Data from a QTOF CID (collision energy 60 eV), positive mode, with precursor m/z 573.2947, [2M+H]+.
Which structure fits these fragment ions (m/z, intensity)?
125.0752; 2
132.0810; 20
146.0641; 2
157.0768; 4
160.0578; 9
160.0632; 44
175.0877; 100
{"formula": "C15H18N4O2", "fragments": "175.0877 C10H11N2O+; 157.0768 C10H9N2+; 132.0810 C9H10N+", "smiles": "c1ccc(NCc2nc(C(C)C)no2)c2c1C(=O)NCC2"}
